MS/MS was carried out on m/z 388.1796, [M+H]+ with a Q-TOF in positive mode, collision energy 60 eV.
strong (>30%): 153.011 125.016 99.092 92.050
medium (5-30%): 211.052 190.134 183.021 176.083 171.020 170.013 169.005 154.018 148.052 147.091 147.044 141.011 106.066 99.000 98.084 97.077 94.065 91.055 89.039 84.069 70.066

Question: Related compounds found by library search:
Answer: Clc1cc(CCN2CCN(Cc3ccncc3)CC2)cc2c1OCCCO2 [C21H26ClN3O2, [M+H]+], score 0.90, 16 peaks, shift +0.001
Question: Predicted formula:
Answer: C21H26ClN3O2
Question: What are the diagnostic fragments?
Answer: 125.016 = chlorobenzyl; 91.055 = benzyl/tropylium
Question: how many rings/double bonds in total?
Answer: 10
Question: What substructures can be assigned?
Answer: tertiary amine; benzene ring; pyridine; piperazine; aryl chloride
Question: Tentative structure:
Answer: Clc1cc(CCN2CCN(Cc3cccnc3)CC2)cc2c1OCCCO2
